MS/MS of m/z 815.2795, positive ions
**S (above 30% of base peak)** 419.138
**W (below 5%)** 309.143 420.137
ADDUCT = [2M+Na]+
NEUTRAL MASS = 396.1465
FORMULA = C20H21ClN6O
PRECURSOR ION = C40H42Cl2N12NaO2+
FRAGMENTS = 309.143 C14H18N6NaO+
NAME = 1-[1-(2-chlorophenyl)-1H-pyrazole-3-carbonyl]-3-(5-cyclopropyl-1H-1,2,4-triazol-3-yl)piperidine
SMILES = C1CCC(c2n[nH]c(C3CC3)n2)CN1C(=O)c1ccn(-c2ccccc2Cl)n1
INSTRUMENT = Bruker timsTOF Pro 2
COLLISION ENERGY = 20/40/60 eV combined
CCS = 268.3
